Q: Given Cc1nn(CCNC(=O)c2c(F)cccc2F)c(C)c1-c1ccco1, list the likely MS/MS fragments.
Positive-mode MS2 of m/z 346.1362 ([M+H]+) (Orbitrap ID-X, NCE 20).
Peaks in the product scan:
# m/z	Relative intensity	annotation
84.081	5
111.026	5
163.087	3	C9H11N2O+
184.057	100	C9H8F2NO+
217.134	5
346.136	57	C18H18F2N3O2+
